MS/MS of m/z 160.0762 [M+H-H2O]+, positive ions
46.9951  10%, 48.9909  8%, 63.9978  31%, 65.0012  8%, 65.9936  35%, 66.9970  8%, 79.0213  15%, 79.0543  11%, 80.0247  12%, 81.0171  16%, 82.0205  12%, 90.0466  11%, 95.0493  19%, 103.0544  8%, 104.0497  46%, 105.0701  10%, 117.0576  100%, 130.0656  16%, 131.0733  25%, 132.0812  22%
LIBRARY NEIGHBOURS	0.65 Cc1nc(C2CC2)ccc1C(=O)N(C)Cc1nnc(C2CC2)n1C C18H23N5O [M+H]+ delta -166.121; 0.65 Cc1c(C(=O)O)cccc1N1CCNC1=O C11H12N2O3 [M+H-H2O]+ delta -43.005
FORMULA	C10H11NO2
SMILES	c1(C(=O)O)ccc2c(c1)CCCN2
INSTRUMENT	Orbitrap ID-X
COLLISION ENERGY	NCE 60
